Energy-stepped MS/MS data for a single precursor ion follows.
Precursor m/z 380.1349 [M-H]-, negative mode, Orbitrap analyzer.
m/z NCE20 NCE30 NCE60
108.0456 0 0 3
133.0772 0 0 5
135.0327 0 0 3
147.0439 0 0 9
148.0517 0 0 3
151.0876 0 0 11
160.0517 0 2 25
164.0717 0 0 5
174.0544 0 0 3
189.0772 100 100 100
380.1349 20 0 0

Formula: C19H19N5O4
Smiles: CCOC(=O)c1ccc(NC(=O)N2CCc3nc4cc[nH]n4c(=O)c3C2)cc1
